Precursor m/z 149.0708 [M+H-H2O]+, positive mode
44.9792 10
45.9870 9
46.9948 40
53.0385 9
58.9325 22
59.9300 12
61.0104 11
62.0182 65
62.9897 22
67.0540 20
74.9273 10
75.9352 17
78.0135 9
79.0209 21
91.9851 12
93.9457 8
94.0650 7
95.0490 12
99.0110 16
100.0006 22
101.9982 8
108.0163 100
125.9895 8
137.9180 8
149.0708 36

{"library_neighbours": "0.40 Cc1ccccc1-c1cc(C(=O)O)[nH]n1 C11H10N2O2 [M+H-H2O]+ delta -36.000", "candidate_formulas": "C8H10N2O2 (-0.8 ppm)", "formula": "C8H10N2O2", "smiles": "O=C(O)c1n[nH]c2c1CCCC2", "instrument": "Orbitrap ID-X, MSn scans merged into one pseudo-MS2", "collision_energy": "NCE 20/40/45/60 merged"}
